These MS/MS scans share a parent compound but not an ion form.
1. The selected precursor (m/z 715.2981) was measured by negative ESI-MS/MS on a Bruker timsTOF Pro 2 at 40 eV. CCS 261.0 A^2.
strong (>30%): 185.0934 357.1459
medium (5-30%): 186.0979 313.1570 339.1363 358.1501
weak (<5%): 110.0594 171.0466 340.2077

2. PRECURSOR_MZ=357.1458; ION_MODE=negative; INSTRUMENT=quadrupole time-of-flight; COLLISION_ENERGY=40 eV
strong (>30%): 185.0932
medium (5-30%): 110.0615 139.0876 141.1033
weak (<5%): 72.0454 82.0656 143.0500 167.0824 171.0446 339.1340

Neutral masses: 358.1527 from 715.2981 as [2M-H]-, 358.1531 from 357.1458 as [M-H]-.
Formula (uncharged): C19H22N2O5
Assign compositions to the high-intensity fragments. from the [2M-H]- precursor, 357.1459 C19H21N2O5-; 339.1363 C19H19N2O4-; 313.1570 C18H21N2O3-; 185.0934 C8H13N2O3-; 110.0594 C6H8NO-
Compound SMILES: CNC(=O)C1CCC(C(=O)O)N(C(=O)Cc2coc3ccc(C)cc23)C1
